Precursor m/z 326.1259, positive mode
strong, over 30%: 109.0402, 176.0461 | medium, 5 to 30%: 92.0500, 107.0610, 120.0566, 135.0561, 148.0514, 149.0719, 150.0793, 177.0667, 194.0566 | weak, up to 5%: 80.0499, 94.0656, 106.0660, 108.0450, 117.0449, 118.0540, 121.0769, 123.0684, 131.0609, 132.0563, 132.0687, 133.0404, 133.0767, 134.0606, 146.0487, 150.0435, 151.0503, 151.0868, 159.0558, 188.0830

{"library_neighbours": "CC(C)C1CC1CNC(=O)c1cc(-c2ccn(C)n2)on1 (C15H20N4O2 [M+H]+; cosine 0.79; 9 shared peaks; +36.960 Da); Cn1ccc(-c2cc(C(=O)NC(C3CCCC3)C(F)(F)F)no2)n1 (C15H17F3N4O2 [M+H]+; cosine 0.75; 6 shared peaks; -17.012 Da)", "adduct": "[M+H]+", "formula": "C16H15N5O3", "fragments": "177.0667 C9H9N2O2+; 176.0461 C8H6N3O2+; 149.0719 C8H9N2O+; 148.0514 C7H6N3O+; 135.0561 C7H7N2O+; 120.0566 C6H6N3+; 109.0402 C5H5N2O+; 92.0500 C6H6N+", "smiles": "Cc1cnc2c(c1)N(C(=O)c1cc(-c3ccn(C)n3)on1)CCO2", "instrument": "Bruker timsTOF Pro 2", "collision_energy": "40 eV", "ccs": "179.8"}
